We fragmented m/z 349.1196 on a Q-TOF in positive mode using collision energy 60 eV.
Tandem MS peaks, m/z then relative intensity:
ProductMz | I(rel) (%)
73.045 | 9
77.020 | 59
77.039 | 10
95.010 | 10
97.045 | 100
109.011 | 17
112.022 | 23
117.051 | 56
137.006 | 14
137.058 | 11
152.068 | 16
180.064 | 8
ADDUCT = [M+H]+
FORMULA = C15H19F3N2O2S
SMILES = CC(=O)NC(CC(=O)N1CCCC(C(F)(F)F)C1)c1cccs1
